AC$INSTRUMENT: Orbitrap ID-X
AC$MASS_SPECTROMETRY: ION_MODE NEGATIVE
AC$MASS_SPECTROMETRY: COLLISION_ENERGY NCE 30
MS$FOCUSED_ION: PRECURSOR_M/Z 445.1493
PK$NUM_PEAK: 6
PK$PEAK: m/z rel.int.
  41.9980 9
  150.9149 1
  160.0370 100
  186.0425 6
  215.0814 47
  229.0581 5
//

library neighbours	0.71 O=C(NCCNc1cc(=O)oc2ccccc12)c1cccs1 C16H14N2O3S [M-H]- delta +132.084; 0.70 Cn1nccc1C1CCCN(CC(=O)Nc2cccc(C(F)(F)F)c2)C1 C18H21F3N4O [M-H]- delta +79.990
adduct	[M-H]-
formula	C22H21F3N4O3
precursor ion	C22H20F3N4O3-
smiles	CCOc1ccc(-c2ccc(=O)n(CCNC(=O)Nc3ccc(C(F)(F)F)cc3)n2)cc1
